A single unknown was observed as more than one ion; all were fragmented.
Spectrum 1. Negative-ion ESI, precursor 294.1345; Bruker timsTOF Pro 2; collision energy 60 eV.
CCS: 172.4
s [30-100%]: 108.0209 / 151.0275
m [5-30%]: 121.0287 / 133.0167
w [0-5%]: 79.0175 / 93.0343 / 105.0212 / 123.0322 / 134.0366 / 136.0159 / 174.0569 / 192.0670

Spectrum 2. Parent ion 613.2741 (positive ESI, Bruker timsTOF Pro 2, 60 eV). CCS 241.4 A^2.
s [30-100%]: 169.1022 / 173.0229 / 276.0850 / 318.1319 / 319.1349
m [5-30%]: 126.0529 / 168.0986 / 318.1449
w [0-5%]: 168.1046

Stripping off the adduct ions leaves 295.1418 from 294.1345 as [M-H]-, 295.1424 from 613.2741 as [2M+Na]+.
{"formula": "C15H21NO5", "fragments": "from the [2M+Na]+ precursor, 318.1319 C15H21NNaO5+; 276.0850 C12H15NNaO5+; 173.0229 C10H5O3+; 168.0986 C7H15NNaO2+; 126.0529 C4H9NNaO2+", "smiles": "COc1ccc(O)c(C(=O)NCC(C)C(=O)OC(C)C)c1"}
